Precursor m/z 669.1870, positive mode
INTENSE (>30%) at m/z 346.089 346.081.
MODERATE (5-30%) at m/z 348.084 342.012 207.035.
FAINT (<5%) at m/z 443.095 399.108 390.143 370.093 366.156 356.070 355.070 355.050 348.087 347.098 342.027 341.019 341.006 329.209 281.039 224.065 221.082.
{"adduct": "[2M+Na]+", "formula": "C16H18FNO3S", "smiles": "CCOc1cc(S(=O)(=O)Nc2ccccc2CC)ccc1F", "instrument": "Bruker timsTOF Pro 2", "collision_energy": "40 eV", "ccs": "262.2"}
